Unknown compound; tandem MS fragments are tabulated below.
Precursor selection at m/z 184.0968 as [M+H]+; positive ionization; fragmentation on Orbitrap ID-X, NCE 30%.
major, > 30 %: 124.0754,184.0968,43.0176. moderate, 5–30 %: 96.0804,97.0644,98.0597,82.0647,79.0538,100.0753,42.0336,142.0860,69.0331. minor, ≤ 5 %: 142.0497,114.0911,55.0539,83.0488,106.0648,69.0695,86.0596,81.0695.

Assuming [M+H]+, subtracting the adduct gives 184.0968 - 1.0073 = 183.0895 Da for the neutral.
3 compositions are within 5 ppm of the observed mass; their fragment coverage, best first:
C9H13NO3 -0.1 ppm, 100%
C7H15F2NS +1.1 ppm, 7%
C4H14ClN5O +4.6 ppm, 0%
The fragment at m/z 124.0754 argues against C7H15F2NS, since only C9H13NO3 gives a fit, namely C7H10NO+.
The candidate C9H13NO3 wins on explained fragment intensity; error -0.1 ppm, RDBE 4.
Major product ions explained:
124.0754 C7H10NO+, loss of acetic acid (C2H4O2)
98.0597 C5H8NO+, loss of C4H6O2
96.0804 C6H10N+, loss of C3H4O3
82.0647 C5H8N+, loss of C4H6O3
43.0176 C2H3O+, loss of C7H11NO2
Structure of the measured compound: 3-(dimethyl-1,2-oxazol-4-yl)butanoic acid, C9H13NO3, Cc1noc(C)c1C(C)CC(=O)O.
